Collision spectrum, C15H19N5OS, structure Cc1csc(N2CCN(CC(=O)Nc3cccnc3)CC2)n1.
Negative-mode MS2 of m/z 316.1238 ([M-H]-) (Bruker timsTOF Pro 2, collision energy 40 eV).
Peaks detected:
• 316.1236 -> 4 <C15H18N5OS->
• 113.0181 -> 12 <C4H5N2S->
• 112.0120 -> 6 <C4H4N2S->
• 108.0445 -> 5 <C6H6NO->
• 93.0449 -> 100 <C5H5N2->
